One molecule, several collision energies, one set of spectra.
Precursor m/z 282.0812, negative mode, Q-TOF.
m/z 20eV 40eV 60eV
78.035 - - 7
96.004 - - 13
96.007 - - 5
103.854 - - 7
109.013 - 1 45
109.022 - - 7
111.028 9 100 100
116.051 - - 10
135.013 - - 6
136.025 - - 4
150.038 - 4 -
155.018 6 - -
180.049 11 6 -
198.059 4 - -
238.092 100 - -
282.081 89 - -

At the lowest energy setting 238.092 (C12H16NO2S-) is the base peak; at the highest, 111.028 (C6H7S-) is.
Adduct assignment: [M-H]-
Which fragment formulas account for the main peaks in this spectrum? 238.092 C12H16NO2S-, 180.049 C9H10NOS-, 111.028 C6H7S-, 109.013 C6H5S-, 96.004 C5H4S-
What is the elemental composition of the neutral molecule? C13H17NO4S
Please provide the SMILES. Cc1cc(C(=O)N2CCOCC2CC(=O)O)c(C)s1
